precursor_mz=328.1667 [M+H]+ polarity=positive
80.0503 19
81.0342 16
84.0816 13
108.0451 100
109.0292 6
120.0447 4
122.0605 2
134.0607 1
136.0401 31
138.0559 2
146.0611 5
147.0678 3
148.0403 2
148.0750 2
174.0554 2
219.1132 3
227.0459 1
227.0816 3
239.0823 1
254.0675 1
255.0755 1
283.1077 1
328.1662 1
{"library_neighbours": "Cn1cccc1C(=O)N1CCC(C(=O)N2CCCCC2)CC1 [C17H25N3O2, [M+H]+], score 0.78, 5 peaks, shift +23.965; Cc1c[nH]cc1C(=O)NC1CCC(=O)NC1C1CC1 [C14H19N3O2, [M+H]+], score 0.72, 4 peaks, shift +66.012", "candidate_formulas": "C13H24F3N3OS (+0.6 ppm), C18H21N3O3 (+3.5 ppm), C16H18FN7 (-4.1 ppm); 35 CHNOPSFCl formulas within 10 ppm", "formula": "C18H21N3O3", "fragments": "136.0401 C7H6NO2+; 108.0451 C6H6NO+; 80.0503 C5H6N+", "smiles": "c1cccc2c1OC(CN(C)C)CN2C(=O)c1ocnc1C1CC1", "instrument": "Bruker timsTOF Pro 2", "collision_energy": "40 eV", "ccs": "174.6"}
